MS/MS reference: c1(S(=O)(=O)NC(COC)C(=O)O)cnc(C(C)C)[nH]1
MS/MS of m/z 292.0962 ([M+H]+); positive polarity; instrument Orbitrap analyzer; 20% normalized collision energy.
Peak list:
intense (>30%) at m/z 157.043 [C6H9N2OS+],191.049,246.091 [C9H16N3O3S+],292.096 [C10H18N3O5S+].
moderate (5-30%) at m/z 73.052 [C3H7NO+],74.060 [C3H8NO+],81.045,90.055 [C3H8NO2+],150.102,159.059,182.129,260.070 [C9H14N3O4S+].
